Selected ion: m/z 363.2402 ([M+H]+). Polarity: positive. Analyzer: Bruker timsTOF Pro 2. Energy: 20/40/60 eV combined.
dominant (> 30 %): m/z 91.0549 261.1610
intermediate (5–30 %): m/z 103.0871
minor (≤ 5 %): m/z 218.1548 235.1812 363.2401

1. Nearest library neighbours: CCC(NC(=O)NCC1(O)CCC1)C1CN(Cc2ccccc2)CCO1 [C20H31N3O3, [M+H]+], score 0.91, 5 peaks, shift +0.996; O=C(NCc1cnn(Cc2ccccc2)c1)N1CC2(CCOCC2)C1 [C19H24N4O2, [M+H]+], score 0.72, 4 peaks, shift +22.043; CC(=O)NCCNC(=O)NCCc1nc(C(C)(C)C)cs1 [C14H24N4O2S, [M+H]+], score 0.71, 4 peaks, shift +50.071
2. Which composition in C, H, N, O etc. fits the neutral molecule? C19H30N4O3
3. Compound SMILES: CCNC(=O)CNC(=O)NC(CC)C1CN(Cc2ccccc2)CCO1
4. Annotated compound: 2-({[1-(4-benzylmorpholin-2-yl)propyl]carbamoyl}amino)-N-ethylacetamide
